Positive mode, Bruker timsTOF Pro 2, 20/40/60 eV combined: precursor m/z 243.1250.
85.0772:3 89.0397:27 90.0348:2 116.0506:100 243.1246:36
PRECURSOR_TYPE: [M+H]+
What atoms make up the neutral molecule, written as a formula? C13H14N4O
Q: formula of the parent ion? C13H15N4O+
Output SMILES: CCCc1nnc(NCc2cccc(C#N)c2)o1
